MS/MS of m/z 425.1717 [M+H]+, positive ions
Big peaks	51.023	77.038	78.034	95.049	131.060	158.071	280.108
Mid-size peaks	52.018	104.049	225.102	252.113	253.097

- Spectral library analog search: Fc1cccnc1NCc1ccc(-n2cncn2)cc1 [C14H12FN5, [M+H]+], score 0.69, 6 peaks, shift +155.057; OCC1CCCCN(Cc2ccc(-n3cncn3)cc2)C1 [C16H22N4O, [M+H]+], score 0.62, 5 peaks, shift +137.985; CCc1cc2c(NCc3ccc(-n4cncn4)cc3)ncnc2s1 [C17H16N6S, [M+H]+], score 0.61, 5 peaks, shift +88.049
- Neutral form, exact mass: 424.1648
- Identify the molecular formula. C24H20N6O2
- Precursor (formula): C24H21N6O2+
- Identify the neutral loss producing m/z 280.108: C8H7N3
- Substructure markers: 77.038 = phenyl
- Structure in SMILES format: c1(-c2cc(C(=O)NCc3nncn3-c3ccccc3)c3c(C)noc3n2)ccc(C)cc1
- Instrument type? Orbitrap ID-X, MSn scans merged into one pseudo-MS2
- Collision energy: NCE 20/30/40/60 merged
